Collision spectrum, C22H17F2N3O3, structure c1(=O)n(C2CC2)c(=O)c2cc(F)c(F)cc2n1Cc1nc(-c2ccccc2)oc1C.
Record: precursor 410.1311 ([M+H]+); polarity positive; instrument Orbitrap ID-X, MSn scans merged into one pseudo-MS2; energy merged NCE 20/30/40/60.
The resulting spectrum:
0-5%: 105.045. 5-30%: 95.049 77.038 69.033 51.023. 30-100%: 172.076 104.049 43.018.
